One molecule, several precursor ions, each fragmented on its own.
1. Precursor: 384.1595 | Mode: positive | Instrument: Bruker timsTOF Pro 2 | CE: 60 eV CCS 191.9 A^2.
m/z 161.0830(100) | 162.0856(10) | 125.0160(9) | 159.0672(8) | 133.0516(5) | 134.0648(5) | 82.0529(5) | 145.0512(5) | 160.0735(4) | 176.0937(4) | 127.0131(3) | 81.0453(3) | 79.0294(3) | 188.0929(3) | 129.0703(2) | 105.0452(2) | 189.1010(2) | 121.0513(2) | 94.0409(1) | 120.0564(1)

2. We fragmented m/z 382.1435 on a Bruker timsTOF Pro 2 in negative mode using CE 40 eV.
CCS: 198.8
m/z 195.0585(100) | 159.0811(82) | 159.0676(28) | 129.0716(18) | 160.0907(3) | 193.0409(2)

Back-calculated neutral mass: 383.1522 from 384.1595 as [M+H]+; 383.1508 from 382.1435 as [M-H]-.
Formula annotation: C20H22ClN5O
Which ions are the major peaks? from the [M+H]+ precursor, 161.0830 C8H9N4+; 159.0672 C8H7N4+; 145.0512 C7H5N4+; 133.0516 C6H5N4+; 125.0160 C7H6Cl+
What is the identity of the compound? N-{[4-(4-chlorophenyl)oxan-4-yl]methyl}-3-cyclopropyl-[1,2,4]triazolo[4,3-b]pyridazin-6-amine
Resolved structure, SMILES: Clc1ccc(C2(CNc3ccc4nnc(C5CC5)n4n3)CCOCC2)cc1
